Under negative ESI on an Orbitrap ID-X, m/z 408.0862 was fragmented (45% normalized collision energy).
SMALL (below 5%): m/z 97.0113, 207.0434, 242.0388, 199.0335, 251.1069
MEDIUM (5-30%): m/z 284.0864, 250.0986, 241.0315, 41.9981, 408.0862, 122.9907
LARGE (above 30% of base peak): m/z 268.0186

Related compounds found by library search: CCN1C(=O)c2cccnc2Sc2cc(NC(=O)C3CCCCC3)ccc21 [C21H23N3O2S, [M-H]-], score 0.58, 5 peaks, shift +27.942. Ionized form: [M-H]-. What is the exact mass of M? 409.0919. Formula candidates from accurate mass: C10H22ClFN5O7P (+1.3 ppm), C12H18Cl2FN9O2 (-2.4 ppm), C15H13F2N7O5 (-2.8 ppm), C17H16F5NO5 (-3.4 ppm), C21H19N3O2S2 (+3.9 ppm); 98 CHNOPSFCl formulas within 5 ppm. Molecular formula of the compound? C21H19N3O2S2. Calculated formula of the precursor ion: C21H18N3O2S2-. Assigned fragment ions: 284.0864 C15H14N3OS-; 268.0186 C13H6N3O2S-; 250.0986 C15H12N3O-. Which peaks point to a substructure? 41.9981 = cyanate. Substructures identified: amide, lactam, benzene ring, pyridine, thiophene. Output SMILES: CC(C)N1C(=O)c2cccnc2Sc2cc(NC(=O)Cc3ccsc3)ccc21.
